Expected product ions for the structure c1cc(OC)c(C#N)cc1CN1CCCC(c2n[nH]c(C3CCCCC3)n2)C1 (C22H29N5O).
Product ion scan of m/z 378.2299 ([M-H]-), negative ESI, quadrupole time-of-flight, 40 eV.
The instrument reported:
strong (>30%): 131.038 231.162 320.153 378.231
medium (5-30%): 143.025 145.041 171.056 176.119
weak (<5%): 157.040 158.049
Ion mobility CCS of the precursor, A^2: 202.0
